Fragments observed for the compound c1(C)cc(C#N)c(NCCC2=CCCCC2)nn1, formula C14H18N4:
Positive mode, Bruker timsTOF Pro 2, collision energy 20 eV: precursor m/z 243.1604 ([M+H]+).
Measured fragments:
67.055 <6>
109.102 <21>
135.067 <57>
147.067 <37>
243.161 <100>
